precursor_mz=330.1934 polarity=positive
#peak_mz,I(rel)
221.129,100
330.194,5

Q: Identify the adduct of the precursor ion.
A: [M+H]+
Q: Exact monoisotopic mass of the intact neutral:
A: 329.1852
Q: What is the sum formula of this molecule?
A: C17H23N5O2
Q: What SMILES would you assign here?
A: Cc1noc(C)c1CC(=O)N1CCCC1Cn1cc(C2CC2)nn1
Q: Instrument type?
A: Bruker timsTOF Pro 2
Q: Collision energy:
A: 20 eV
Q: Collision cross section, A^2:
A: 167.6
